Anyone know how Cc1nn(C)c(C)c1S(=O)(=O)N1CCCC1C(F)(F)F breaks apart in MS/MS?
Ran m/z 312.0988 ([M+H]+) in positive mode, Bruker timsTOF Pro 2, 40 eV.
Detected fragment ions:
110.084(100.0) 109.076(18.4) 125.071(16.1) 173.038(15.3) 312.098(13.0) 152.018(11.6) 155.028(6.9) 202.015(6.3) 95.061(3.9) 94.065(3.8) 140.068(3.7) 175.053(2.9) 98.040(2.7) 68.050(2.4) 182.008(2.1)
